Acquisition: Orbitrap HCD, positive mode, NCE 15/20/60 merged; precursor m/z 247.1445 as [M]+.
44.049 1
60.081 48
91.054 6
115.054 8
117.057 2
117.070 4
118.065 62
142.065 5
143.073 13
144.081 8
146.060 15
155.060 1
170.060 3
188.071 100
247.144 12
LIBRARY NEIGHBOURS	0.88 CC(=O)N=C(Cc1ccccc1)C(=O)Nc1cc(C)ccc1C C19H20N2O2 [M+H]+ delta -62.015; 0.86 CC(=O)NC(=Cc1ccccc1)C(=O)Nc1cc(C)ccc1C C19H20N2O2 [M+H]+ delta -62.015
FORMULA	C14H19N2O2+
FRAGMENTS	188.071 C11H10NO2+; 118.065 C8H8N+; 60.081 C3H10N+
NEUTRAL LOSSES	C3H9N (trimethylamine) to 188.071
CLASS	Amino acids, peptides, and analogues
NP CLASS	Alkaloids > Tryptophan alkaloids > Simple indole alkaloids
NAME	Hypaphorine
SMILES	c1ccc2c(CC(C(=O)O)[N+](C)(C)C)c[nH]c2c1
REPORTED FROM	Erythrina suberosa, Pisolithus tinctorius, Pisolithus arhizus and 10 more
